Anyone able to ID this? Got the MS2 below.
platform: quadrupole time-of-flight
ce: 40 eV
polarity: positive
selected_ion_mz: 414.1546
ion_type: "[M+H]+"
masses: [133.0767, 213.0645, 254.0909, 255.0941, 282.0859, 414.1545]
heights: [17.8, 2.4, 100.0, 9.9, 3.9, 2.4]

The [M+H]+ assignment implies a neutral mass of 414.1546 - 1.0073 = 413.1473 Da.
Candidates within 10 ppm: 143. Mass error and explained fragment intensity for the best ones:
C18H19F4N5O2 -0.4 ppm, 100%
C17H20N9O2P -1.1 ppm, 100%
C18H20ClN9O -1.5 ppm, 100%
C21H18F3N5O +2.4 ppm, 100%
No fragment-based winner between C21H18F3N5O and C18H19F4N5O2; C21H18F3N5O is assigned (+2.4 ppm, RDBE 14).
Explained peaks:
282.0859 C13H11F3N3O+, loss of C8H8N2
254.0909 C12H11F3N3+, loss of C9H8N2O
Product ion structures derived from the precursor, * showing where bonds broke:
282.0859 *C(=O)Cc1c(C)nn(-c2ccc(C(F)(F)F)cn2)c1C
254.0909 *Cc1c(C)nn(-c2ccc(C(F)(F)F)cn2)c1C
The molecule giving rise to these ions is Cc1nn(-c2ccc(C(F)(F)F)cn2)c(C)c1CC(=O)Nc1cccc2[nH]ccc12 (C21H18F3N5O).
